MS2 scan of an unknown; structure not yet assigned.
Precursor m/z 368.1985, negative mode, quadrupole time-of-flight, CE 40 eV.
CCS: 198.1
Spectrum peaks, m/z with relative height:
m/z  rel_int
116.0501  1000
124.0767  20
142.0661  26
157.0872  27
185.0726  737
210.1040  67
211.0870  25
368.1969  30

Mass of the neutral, [M-H]- basis: 368.1985 + 1.0073 = 369.2058 Da
formula_candidates=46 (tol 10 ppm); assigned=C21H27N3O3; error=+1.4 ppm; rdbe=10
MS2 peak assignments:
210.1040 C13H12N3-, loss of C8H14O3
185.0726 C11H9N2O-, loss of C10H17NO2
116.0501 C8H6N-, loss of C13H20N2O3
Which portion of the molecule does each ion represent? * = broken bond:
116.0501 *c1cc2ccccc2[nH]1
Best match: 2-{4-[1-(2-methoxyethyl)cyclobutanecarbonyl]piperazine-1-carbonyl}-1H-indole (C21H27N3O3), SMILES COCCC1(C(=O)N2CCN(C(=O)c3cc4ccccc4[nH]3)CC2)CCC1
